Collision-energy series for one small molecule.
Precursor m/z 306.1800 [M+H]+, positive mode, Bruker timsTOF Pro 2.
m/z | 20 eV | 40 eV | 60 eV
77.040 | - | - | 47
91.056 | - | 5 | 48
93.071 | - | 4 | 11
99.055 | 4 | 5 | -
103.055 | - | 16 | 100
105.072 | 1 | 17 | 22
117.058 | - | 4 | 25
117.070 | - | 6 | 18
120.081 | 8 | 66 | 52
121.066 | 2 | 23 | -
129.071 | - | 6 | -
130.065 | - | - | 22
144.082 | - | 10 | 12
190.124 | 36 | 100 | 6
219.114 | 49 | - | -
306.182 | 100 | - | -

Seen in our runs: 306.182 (C16H24N3O3+) tops the low-energy scan, 103.055 (C8H7+) tops the high-energy scan.
Fragments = 219.114 C12H15N2O2+, 190.124 C12H16NO+, 144.082 C10H10N+, 130.065 C9H8N+, 120.081 C8H10N+, 117.070 C9H9+, 117.058 C8H7N+, 105.072 C8H9+
Formula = C16H23N3O3
Smiles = CC(=O)NCC(=O)NC(CN1CCOCC1)c1ccccc1
Name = 2-acetamido-N-[2-(morpholin-4-yl)-1-phenylethyl]acetamide
